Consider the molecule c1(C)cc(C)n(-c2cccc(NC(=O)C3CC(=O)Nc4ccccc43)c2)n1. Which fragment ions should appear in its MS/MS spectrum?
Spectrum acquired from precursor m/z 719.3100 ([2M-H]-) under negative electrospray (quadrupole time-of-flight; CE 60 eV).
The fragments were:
mz = [146.061, 359.153, 128.051, 144.045, 172.039, 186.103, 172.050]
ab = [100, 10, 7, 5, 4, 4, 2]
label = ["C9H8NO-", "C21H19N4O2-", "C9H6N-", "C9H6NO-", "C10H6NO2-", "C11H12N3-", ""]
Ion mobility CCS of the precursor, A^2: 263.0
